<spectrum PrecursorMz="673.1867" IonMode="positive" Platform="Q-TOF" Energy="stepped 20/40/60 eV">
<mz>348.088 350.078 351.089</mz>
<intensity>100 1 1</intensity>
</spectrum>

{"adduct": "[2M+Na]+", "formula": "C15H19NO5S", "precursor_ion": "C30H38N2NaO10S2+", "fragments": "348.088 C15H19NNaO5S+", "rdbe": "7"}
